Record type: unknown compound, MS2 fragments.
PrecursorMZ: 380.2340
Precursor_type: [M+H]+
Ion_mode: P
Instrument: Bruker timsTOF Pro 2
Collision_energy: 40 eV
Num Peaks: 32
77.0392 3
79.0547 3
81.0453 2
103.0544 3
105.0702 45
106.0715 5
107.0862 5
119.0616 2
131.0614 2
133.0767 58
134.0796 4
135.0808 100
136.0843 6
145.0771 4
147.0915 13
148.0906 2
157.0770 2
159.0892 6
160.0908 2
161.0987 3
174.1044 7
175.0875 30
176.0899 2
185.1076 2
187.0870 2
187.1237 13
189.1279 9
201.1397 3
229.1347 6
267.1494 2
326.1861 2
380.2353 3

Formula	C23H29N3O2
Rdbe	11
Groups	amide; methoxy; benzene ring; pyrazole
Smiles	COc1cccc(CNC(=O)C2C3CCC2(c2ccnn2C2CCC2)C3)c1C
